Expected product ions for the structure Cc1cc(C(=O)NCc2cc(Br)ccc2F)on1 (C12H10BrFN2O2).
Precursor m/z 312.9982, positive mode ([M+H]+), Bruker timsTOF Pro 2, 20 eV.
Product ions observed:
312.9979 | 211 C12H11BrFN2O2+ / 186.9556 | 999 C7H5BrF+ / 139.0502 | 236 C6H7N2O2+ / 110.0236 | 97 C5H4NO2+
